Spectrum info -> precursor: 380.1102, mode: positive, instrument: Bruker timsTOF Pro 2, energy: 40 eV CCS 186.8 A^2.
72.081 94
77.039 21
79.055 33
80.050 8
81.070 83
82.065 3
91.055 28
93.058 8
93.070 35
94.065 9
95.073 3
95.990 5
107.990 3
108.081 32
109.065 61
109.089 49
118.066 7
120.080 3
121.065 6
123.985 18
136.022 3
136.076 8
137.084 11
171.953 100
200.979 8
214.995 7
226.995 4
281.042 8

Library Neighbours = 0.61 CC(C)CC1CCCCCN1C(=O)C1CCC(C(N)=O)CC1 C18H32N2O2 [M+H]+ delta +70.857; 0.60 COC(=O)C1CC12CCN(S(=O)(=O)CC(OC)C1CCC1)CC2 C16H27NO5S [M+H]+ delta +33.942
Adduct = [M+H]+
Candidate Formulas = C17H21N3O3S2 (+1.3 ppm), C14H19F6NO2S (-3.0 ppm), C16H20ClF2NO5 (+8.2 ppm); 130 CHNOPSFCl formulas within 10 ppm
Formula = C17H21N3O3S2
Fragments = 171.953 C5H2NO2S2+; 109.089 C7H11N+; 109.065 C7H9O+; 81.070 C6H9+; 72.081 C4H10N+
Smiles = CN(C(=O)C1CC12CCN(S(=O)(=O)c1ccc(C#N)s1)CC2)C1CC1
